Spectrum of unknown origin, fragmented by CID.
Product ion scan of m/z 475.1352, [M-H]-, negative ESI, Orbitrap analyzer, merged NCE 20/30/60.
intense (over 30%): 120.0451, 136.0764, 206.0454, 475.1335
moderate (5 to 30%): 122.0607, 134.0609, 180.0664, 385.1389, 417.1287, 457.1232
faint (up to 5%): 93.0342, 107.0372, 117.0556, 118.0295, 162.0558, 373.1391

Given [M-H]-, one obtains M = 475.1352 + 1.0073 = 476.1425 Da.
We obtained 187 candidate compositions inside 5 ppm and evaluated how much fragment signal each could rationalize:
C17H25ClN6O8 +0.5 ppm, 100%
C16H25N6O9P +0.9 ppm, 100%
C22H24N2O10 -1.3 ppm, 100%
Tie-break: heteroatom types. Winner C22H24N2O10 (-1.3 ppm, RDBE 12); runner-up C17H25ClN6O8 needs more element kinds.
Peak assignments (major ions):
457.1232 C22H21N2O9-, loss of water (H2O)
417.1287 C20H21N2O8-, loss of C2H2O2
385.1389 C20H21N2O6-, loss of C2H2O4
206.0454 C10H8NO4-, loss of C12H15NO6
180.0664 C9H10NO3-, loss of C13H13NO7
136.0764 C8H10NO-, loss of C14H13NO9
120.0451 C7H6NO-, loss of C15H17NO9
What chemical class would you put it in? Organic acids and derivatives > Carboxylic acids and derivatives > Tetracarboxylic acids and derivatives
Thus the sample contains BAPTA (C22H24N2O10), drawn as O=C(O)CN(CC(=O)O)c1ccccc1OCCOc1ccccc1N(CC(=O)O)CC(=O)O.
